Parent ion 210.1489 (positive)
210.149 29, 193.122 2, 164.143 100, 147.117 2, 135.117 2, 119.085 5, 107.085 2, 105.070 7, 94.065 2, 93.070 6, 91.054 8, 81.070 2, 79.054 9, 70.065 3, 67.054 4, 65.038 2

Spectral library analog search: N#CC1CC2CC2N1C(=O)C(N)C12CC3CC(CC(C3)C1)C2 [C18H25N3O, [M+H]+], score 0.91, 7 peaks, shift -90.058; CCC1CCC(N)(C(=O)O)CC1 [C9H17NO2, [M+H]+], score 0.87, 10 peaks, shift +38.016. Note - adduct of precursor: [M+H]+. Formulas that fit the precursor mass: C12H19NO2 (+0.2 ppm), C5H19N7S (-3.1 ppm), C7H20ClN5 (+4.3 ppm). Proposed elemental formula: C12H19NO2. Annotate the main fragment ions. 164.143 C11H18N+; 119.085 C9H11+; 93.070 C7H9+; 79.054 C6H7+; 70.065 C4H8N+. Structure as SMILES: NC(C(=O)O)C12CC3CC(CC(C3)C1)C2. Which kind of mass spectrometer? Orbitrap ID-X, MSn scans merged into one pseudo-MS2. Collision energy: stepped or merged NCE 20/30/40/60.
